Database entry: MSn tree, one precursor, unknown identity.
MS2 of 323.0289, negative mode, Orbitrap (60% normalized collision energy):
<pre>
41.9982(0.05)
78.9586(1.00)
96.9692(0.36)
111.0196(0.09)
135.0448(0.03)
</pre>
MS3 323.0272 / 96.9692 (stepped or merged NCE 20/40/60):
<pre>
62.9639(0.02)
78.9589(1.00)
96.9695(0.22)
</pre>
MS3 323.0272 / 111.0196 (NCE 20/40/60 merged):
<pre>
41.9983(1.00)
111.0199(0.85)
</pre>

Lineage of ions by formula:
C9H12N2O9P-, minus C9H10N2O5 gives H2O4P-
C9H12N2O9P-, minus C5H9O7P gives C4H3N2O2-
Determine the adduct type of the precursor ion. [M-H]-. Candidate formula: C9H13N2O9P. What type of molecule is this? Pyrimidine nucleotides / Pyrimidine ribonucleotides. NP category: Carbohydrates > Nucleosides > Pyrimidine nucleos(t)ides. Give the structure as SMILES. O=c1ccn(C2OC(COP(=O)(O)O)C(O)C2O)c(=O)[nH]1. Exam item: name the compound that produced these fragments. Uridine 5'-monophosphate.
